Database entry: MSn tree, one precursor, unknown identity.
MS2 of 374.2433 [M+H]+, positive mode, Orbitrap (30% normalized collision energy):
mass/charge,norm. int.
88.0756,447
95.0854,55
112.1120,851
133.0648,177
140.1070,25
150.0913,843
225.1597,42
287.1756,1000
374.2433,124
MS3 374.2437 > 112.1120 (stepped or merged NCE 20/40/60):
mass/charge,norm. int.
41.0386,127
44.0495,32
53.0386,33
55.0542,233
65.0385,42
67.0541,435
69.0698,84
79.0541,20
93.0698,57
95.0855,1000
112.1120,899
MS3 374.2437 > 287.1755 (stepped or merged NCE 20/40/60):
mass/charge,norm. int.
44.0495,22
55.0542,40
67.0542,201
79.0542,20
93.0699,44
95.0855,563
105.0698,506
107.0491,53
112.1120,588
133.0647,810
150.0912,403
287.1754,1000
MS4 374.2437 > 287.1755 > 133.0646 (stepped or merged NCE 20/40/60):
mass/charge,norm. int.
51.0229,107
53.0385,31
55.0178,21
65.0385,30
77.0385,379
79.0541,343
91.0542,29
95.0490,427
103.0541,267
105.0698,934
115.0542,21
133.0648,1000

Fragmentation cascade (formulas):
C21H32N3O3+ -(C14H18N2O3)-> C7H14N+
C21H32N3O3+ -(C4H9NO)-> C17H23N2O2+ -(C8H14N2O)-> C9H9O+
Formula	C21H31N3O3
Smiles	O=C(NCC1(N2CCOCC2)CCCCC1)NC1COc2ccccc2C1
